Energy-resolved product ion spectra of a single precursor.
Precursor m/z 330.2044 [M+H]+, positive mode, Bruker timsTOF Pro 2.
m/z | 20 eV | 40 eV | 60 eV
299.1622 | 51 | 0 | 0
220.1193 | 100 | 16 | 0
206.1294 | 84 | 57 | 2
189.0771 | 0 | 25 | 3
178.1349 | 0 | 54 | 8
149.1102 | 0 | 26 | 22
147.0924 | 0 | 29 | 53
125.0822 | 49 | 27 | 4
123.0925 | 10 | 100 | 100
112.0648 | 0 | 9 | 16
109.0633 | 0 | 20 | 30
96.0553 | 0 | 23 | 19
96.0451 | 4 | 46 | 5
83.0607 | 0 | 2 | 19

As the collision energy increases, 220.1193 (C10H14N5O+) gives way to 123.0925 (C7H11N2+) as the dominant ion.
Question: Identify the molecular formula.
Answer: C16H23N7O
Question: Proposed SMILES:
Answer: Cc1nn(C)c(C)c1C1C(NCc2nccc(N)n2)CC(=O)N1C
